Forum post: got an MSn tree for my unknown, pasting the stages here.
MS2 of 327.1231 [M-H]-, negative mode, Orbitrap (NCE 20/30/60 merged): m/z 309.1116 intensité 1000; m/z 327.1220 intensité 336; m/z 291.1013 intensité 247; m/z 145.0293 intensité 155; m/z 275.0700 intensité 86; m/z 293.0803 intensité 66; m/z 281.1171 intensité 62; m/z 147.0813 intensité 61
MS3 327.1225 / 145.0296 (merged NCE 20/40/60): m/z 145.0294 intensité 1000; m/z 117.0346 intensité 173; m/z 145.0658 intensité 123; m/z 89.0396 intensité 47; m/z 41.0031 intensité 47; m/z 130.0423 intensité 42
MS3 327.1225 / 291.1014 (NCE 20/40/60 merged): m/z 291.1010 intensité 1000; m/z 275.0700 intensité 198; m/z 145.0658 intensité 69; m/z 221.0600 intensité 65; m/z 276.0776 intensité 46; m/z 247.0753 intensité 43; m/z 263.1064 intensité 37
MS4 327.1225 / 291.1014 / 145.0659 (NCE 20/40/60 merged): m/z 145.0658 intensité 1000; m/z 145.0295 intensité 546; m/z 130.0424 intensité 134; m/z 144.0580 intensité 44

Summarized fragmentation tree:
C19H19O5-, minus C10H14O3 gives C9H5O2-
C19H19O5-, minus H4O2 gives C19H15O3-, minus C9H6O2 gives C10H9O-
Provide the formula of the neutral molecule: C19H20O5. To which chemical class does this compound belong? Benzenoids / Tetralins. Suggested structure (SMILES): CC1CC(=O)C2=C(CCC3(O)C2C(=O)c2cccc(O)c2C3O)C1. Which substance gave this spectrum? Panglimycin C.
